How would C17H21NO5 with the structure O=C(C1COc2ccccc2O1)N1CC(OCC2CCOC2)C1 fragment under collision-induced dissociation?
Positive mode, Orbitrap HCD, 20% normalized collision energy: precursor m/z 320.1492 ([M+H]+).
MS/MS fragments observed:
320.149:100% "C17H22NO5+"; 85.065:65% "C5H9O+"
83.049:24% "C5H7O+"; 67.054:21% "C5H7+"
56.049:14% "C3H6N+"; 135.044:12% "C8H7O2+"
212.128:10% "C11H18NO3+"; 218.081:10% "C12H12NO3+"
57.070:9% "C4H9+"; 107.049:9% "C7H7O+"
192.065:8% "C10H10NO3+"; 43.018:5% "C2H3O+"
164.071:5% "C9H10NO2+"; 55.054:4% "C4H7+"
236.092:4% "C12H14NO4+"; 220.097:4% "C12H14NO3+"
